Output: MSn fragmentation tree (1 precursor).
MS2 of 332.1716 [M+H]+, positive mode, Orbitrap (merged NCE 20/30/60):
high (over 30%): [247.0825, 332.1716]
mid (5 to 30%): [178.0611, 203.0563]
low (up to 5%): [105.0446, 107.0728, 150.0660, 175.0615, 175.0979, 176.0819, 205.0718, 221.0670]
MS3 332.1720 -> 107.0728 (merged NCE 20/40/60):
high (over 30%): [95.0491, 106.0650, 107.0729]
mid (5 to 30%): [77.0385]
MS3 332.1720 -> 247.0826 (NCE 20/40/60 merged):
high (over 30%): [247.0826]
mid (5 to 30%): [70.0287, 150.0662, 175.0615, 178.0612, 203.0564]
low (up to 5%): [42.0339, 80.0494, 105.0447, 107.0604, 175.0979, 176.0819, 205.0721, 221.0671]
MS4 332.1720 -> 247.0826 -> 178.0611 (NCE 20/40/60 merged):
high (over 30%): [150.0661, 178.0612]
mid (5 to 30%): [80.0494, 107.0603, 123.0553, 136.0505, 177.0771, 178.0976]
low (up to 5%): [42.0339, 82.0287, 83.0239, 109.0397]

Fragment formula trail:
C16H22N5O3+ -(C5H11N)-> C11H11N4O3+
Formula	C16H21N5O3
Smiles	Cc1cn2c(nc3c2c(=O)n(CCN2CCCCC2)c(=O)n3C)o1
